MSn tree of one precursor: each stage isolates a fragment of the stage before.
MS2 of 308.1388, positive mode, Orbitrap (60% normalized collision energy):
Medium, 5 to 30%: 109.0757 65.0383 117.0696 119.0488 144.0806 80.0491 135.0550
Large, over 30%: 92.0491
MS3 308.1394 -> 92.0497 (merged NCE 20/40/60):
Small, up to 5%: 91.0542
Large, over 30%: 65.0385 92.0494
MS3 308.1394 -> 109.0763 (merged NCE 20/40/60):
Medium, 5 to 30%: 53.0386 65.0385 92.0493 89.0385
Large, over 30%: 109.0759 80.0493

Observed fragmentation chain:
C18H18N3O2+ -(C12H12N2O2)-> C6H6N+
C18H18N3O2+ -(C12H9NO2)-> C6H9N2+
{"adduct": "[M+H]+", "formula": "C18H17N3O2", "smiles": "Cc1ccc(-c2cc(CC(=O)NCc3cccnc3)no2)cc1"}
